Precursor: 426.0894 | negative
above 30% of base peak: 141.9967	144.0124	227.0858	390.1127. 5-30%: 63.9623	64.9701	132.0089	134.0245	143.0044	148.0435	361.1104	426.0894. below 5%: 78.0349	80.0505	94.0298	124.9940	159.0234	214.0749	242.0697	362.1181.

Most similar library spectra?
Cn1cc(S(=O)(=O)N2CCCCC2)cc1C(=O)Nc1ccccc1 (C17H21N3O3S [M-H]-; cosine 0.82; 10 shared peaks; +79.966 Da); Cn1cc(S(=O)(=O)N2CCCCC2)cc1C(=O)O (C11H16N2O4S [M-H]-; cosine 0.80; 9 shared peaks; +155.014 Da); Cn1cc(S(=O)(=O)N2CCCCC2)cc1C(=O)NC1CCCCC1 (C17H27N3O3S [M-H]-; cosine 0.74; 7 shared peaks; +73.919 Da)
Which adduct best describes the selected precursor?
[M+Cl]-
Mass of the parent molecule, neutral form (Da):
391.1202
Top-ranked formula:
C18H21N3O5S
Q: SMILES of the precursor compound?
C1CCCCN1S(=O)(=O)c1cc(C(=O)Nc2ccc3c(c2)OCO3)n(C)c1
Which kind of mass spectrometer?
Orbitrap ID-X, MSn scans merged into one pseudo-MS2
Which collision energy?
NCE 15/20/40/60 merged
